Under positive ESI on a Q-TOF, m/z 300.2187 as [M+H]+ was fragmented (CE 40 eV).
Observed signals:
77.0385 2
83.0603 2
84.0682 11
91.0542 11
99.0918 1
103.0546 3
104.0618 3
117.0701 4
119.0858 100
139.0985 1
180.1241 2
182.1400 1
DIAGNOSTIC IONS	91.0542 = benzyl/tropylium
FORMULA	C17H25N5
SMILES	Cc1nc(CN2CCN(Cc3c(C)cccc3C)CC2)n[nH]1
